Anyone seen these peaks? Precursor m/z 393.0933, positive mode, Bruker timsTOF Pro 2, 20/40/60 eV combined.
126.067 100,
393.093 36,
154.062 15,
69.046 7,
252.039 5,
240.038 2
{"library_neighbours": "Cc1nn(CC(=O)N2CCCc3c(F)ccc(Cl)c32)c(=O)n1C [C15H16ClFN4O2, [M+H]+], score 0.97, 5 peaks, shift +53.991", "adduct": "[M+H]+", "formula": "C17H21BrN4O2", "fragments": "252.039 C12H15BrN+; 154.062 C6H8N3O2+; 126.067 C5H8N3O+", "groups": "amide, benzene ring, aryl bromide", "smiles": "C(=O)(Cn1nc(C)n(C)c1=O)N1CCCc2cc(Br)cc(CC)c21"}
